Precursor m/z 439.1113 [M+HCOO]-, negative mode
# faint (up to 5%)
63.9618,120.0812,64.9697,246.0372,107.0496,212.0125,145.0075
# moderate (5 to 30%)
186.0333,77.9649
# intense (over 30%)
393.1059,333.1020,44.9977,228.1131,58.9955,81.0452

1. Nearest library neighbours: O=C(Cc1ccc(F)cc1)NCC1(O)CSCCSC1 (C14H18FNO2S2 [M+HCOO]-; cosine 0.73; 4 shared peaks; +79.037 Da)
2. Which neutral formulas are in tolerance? C17H22N4O3S2 (-0.6 ppm), C17H14N8O4 (-1.8 ppm), C18H20F5O2P (+2.5 ppm); 94 CHNOPSFCl formulas within 5 ppm
3. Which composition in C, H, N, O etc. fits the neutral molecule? C17H22N4O3S2
4. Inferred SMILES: Cc1cc(C)cc(NC(=O)c2cn(C)nc2S(=O)(=O)N2CCSCC2)c1
5. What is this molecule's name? N-(3,5-DIMETHYLPHENYL)-1-METHYL-3-(THIOMORPHOLINE-4-SULFONYL)-1H-PYRAZOLE-4-CARBOXAMIDE
6. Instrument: Orbitrap ID-X
7. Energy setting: NCE 15/20/60 merged
